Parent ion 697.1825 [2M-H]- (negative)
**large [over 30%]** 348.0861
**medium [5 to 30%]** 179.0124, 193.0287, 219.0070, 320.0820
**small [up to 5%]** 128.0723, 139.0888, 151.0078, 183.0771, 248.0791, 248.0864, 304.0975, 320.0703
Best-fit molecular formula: C15H16ClN5O3. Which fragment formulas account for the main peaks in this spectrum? 304.0975 C14H15ClN5O-, 193.0287 C8H6ClN4-, 179.0124 C7H4ClN4-. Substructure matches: carboxylic acid, amide, benzene ring, piperidine, aryl chloride. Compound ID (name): 1-{2-[5-(4-chlorophenyl)-2H-1,2,3,4-tetrazol-2-yl]acetyl}piperidine-3-carboxylic acid. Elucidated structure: O=C(O)C1CCCN(C(=O)Cn2nnc(-c3ccc(Cl)cc3)n2)C1. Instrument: Bruker timsTOF Pro 2. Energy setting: 40 eV. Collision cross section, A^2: 254.5.
